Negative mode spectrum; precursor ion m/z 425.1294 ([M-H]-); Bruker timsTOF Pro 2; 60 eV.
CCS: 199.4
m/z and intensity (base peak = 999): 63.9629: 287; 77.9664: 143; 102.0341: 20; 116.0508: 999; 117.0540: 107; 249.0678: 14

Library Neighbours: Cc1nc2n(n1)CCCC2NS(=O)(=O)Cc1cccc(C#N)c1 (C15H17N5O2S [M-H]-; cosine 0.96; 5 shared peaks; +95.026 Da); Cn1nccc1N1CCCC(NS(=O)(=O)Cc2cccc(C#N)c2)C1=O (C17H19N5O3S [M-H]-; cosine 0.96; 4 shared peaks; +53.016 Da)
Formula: C21H22N4O4S
Precursor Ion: C21H21N4O4S-
Groups: methoxy; nitrile; sulfonamide; benzene ring; imidazole
Smiles: COc1cc(OC)cc(C(NS(=O)(=O)Cc2ccc(C#N)cc2)c2nccn2C)c1
